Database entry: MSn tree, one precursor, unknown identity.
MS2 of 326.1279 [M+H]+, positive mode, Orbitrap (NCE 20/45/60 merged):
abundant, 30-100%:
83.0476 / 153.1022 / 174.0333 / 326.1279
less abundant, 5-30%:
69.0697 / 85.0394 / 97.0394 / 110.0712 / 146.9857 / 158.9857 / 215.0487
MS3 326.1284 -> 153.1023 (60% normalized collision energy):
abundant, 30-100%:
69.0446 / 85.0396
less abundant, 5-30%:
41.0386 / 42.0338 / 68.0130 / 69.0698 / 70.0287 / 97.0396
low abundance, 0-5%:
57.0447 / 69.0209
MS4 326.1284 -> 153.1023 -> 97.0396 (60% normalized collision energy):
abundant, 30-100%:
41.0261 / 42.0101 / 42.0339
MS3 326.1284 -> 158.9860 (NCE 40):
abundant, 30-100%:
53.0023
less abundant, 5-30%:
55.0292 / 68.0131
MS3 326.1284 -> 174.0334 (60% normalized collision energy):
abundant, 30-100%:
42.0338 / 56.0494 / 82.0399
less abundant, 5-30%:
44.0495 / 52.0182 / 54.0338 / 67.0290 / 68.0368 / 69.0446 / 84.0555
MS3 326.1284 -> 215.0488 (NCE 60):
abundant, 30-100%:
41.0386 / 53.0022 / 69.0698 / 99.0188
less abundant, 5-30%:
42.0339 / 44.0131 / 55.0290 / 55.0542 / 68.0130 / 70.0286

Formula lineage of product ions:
C13H20N5O3S+ -(C5H7N3O2S)-> C8H13N2O+ -(C4H8)-> C4H5N2O+
C13H20N5O3S+ -(C9H17N3)-> C4H3N2O3S+
C13H20N5O3S+ -(C8H12N2O)-> C5H8N3O2S+
C13H20N5O3S+ -(C5H9N3)-> C8H11N2O3S+
- Formula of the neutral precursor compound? C13H19N5O3S
- Deduced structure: CCn1nccc1NS(=O)(=O)c1cnn2c1OCC(C)(C)C2
